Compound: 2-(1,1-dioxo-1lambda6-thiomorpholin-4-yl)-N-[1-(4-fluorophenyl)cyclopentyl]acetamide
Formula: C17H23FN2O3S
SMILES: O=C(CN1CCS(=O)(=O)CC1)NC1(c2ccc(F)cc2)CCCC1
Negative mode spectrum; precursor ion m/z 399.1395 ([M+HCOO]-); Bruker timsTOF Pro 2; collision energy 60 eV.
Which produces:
BEGIN PEAKS
[139.0879,100] <C7H11N2O->
[235.1260,85] <C13H16FN2O->
[95.0303,62] <C6H4F->
[78.9858,38] <CH3O2S->
[63.9627,18] <O2S->
[188.0892,7] <C12H11FN->
[78.9897,7]
[204.0817,6]
[261.1417,6] <C15H18FN2O->
[73.0407,6] <C2H5N2O->
[82.0648,5] <C5H8N->
[98.0612,3] <C5H8NO->
[127.0860,2] <C6H11N2O->
END PEAKS
CCS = 188.9
